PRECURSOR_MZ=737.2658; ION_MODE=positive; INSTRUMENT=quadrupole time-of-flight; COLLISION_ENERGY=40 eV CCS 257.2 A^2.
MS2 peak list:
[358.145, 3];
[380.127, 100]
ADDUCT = [2M+Na]+
FORMULA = C20H20FNO4
PRECURSOR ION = C40H40F2N2NaO8+
